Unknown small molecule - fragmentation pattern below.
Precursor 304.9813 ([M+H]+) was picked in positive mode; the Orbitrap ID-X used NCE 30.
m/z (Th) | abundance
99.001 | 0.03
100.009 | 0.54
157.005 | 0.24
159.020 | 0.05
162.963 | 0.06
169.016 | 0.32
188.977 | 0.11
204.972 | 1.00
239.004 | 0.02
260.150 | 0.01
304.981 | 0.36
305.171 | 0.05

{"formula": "C10H9ClN2O3S2", "smiles": "O(C)c1cc(S(=O)(=O)Nc2nccs2)ccc1Cl"}
